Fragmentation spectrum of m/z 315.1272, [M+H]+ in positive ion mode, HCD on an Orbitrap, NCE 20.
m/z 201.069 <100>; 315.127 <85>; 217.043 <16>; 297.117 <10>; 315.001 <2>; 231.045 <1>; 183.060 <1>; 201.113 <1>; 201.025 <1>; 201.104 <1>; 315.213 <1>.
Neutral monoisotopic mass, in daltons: 314.1201
Possible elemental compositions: C16H18N4OS (-0.7 ppm), C13H19FN4O2S (-4.3 ppm), C11H22O10 (-4.4 ppm); 22 CHNOPSFCl formulas within 5 ppm
Formula: C16H18N4OS
Precursor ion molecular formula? C16H19N4OS+
Which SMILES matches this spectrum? CC(C)CNc1nc(C(=O)Nc2cccc3[nH]ccc23)cs1
